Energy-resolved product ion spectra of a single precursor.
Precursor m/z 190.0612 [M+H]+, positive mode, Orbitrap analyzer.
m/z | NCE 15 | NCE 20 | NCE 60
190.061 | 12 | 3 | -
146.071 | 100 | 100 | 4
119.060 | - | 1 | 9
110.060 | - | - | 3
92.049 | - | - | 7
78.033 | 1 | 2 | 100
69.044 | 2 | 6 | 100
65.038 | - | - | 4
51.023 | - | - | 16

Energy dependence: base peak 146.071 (C8H8N3+) at low CE -> 78.033 (C5H4N+) at high CE.
Fragments	146.071 C8H8N3+; 78.033 C5H4N+; 69.044 C3H5N2+
Formula	C9H7N3O2
Name	4-(1H-Imidazol-1-yl)pyridine-2-carboxylic acid
Smiles	O=C(O)c1cc(-n2ccnc2)ccn1
